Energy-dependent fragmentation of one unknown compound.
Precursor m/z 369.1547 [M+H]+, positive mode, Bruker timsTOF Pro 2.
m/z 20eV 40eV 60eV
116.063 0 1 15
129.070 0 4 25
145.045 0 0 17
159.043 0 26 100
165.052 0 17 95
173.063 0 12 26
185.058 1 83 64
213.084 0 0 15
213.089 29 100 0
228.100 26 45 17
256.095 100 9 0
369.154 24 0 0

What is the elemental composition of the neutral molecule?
C17H19F3N4O2
Putative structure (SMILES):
Cc1nonc1CNC(=O)N1CCC(C)(c2ccc(C(F)(F)F)cc2)C1
